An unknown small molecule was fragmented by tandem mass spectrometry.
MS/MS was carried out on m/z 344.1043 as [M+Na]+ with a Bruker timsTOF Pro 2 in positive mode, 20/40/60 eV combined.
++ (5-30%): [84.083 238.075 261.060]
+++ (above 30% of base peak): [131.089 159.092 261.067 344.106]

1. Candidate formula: C15H19N3O3S
2. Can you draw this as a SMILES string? Cc1cc(CNc2cccc3c2CCN(S(C)(=O)=O)C3)no1
